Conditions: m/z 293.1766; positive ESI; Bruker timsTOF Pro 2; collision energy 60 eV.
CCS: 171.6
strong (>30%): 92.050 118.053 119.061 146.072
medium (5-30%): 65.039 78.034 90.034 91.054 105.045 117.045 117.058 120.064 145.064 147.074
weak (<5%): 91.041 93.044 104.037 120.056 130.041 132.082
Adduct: [M+H]+
Neutral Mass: 292.1688
Diagnostic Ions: 91.054 = benzyl/tropylium
Formula: C18H20N4
Groups: aniline nitrogen; benzene ring; pyridine; pyrazole
Smiles: Cc1n[nH]c2ncc(CN3CCC(C)c4ccccc43)cc12
